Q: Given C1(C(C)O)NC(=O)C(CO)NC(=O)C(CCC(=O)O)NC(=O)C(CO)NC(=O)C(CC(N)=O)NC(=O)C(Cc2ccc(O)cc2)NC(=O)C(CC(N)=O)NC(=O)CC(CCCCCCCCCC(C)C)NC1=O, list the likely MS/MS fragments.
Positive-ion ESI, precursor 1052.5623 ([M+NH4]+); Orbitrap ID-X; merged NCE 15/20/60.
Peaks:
x = [74.0598, 84.0440, 91.0541, 107.0490, 136.0755, 188.0703, 198.2217, 233.0921];
intensity = [23, 33, 31, 22, 100, 33, 100, 28];
annotation = ["", "", "C7H7+", "C7H7O+", "C8H10NO+", "", "", ""]
